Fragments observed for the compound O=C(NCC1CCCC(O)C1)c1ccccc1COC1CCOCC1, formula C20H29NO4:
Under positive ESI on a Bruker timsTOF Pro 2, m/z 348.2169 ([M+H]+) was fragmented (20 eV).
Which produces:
<mz>134.0606 135.0447 228.1390 246.1494 264.1598 276.1601 330.2069 348.2172</mz>
<intensity>5 19 10 100 5 7 3 32</intensity>
<assignment>"C8H8NO+" "C8H7O2+" "C15H18NO+" "C15H20NO2+" "C15H22NO3+" "C16H22NO3+" "C20H28NO3+" "C20H30NO4+"</assignment>
Collision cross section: 188.3
